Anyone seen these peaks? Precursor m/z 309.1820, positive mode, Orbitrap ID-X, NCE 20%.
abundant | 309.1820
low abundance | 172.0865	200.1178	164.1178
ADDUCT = [M+H]+
NEUTRAL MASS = 308.1749
FORMULA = C17H20N6
RDBE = 11
SMILES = CCc1cc(N2CCN(c3cc(C#N)ccn3)CC2)nc(C)n1
